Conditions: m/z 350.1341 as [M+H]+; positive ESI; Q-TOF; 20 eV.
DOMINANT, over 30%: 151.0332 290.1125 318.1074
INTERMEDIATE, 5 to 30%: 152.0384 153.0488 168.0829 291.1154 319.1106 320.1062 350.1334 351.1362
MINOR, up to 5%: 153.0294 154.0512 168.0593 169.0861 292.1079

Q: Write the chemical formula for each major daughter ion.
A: 318.1074 C16H17FN3OS+, 290.1125 C15H17FN3S+, 168.0829 C9H11FNO+
Q: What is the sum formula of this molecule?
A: C17H20FN3O2S
Q: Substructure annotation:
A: amide, methoxy, benzene ring, thiazole, aryl fluoride
Q: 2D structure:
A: COC(C)(C(=O)NC1CCc2nc(N)sc2C1)c1ccccc1F
